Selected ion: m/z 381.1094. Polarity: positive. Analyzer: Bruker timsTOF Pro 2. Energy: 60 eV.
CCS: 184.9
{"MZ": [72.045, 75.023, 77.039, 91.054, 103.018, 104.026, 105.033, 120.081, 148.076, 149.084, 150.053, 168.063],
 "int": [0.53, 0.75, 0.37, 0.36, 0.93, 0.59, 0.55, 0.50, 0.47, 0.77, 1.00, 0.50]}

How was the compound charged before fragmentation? [M+H]+
Which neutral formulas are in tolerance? C15H19F3N2O4S (+0.9 ppm), C10H14F6N6O3 (-2.7 ppm), C11H21N6O5PS (-2.8 ppm), C16H10F2N10 (-9.7 ppm); 165 CHNOPSFCl formulas within 10 ppm
Which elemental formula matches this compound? C15H19F3N2O4S
Name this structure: 3-{[4-hydroxy-4-(trifluoromethyl)piperidin-1-yl]sulfonyl}-N,N-dimethylbenzamide
Identify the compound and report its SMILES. CN(C)C(=O)c1cccc(S(=O)(=O)N2CCC(O)(C(F)(F)F)CC2)c1
